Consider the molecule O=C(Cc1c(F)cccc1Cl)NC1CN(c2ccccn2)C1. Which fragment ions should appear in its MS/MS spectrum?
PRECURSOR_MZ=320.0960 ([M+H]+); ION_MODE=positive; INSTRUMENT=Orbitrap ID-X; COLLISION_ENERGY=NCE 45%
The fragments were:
abundant, 30-100%: [107.0602 [C6H7N2+],133.0759]
less abundant, 5-30%: [95.0601 [C5H7N2+],143.0059 [C7H5ClF+],150.1026 [C8H12N3+]]
low abundance, 0-5%: [56.0492 [C3H6N+],96.0441 [C5H6NO+],134.0600 [C8H8NO+],151.0866,302.0868 [C16H14ClFN3+],320.0975 [C16H16ClFN3O+]]
